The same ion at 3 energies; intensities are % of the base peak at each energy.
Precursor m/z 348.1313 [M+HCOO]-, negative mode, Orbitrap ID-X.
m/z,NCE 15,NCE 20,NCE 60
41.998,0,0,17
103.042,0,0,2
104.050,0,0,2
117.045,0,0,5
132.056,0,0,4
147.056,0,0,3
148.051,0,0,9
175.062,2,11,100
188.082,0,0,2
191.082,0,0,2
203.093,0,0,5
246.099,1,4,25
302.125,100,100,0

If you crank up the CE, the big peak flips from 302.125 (C14H16N5O3-) to 175.062 (C8H7N4O-).
1. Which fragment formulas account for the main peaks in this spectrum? 302.125 C14H16N5O3-; 246.099 C11H12N5O2-; 175.062 C8H7N4O-; 41.998 CNO-
2. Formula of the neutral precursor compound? C14H17N5O3
3. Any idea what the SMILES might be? O=C(Nc1cccc(-c2n[nH]c(=O)[nH]2)c1)C(C)NC(=O)CC
